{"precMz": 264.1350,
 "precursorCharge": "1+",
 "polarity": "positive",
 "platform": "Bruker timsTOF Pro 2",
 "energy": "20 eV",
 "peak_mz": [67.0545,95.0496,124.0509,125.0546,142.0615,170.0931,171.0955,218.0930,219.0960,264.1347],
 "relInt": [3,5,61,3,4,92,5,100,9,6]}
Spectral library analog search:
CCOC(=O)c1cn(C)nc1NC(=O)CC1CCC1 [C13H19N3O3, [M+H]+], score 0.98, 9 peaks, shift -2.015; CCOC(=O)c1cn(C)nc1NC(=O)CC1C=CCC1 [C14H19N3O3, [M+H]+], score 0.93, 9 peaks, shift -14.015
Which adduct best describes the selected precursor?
[M+H]+
Neutral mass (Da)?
263.1270
Formula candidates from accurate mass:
C10H18FN3O4 (-1.6 ppm), C13H17N3O3 (+2.8 ppm), C11H19F2N3S (+3.6 ppm), C12H22ClNO3 (-4.2 ppm), C13H17F4N (-7.6 ppm); 11 CHNOPSFCl formulas within 10 ppm
Which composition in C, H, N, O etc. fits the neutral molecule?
C13H17N3O3
What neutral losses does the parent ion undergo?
C2H6O (ethanol) to 218.0930
Top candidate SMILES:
CCOC(=O)c1cn(C)nc1NC(=O)C1CC=CC1
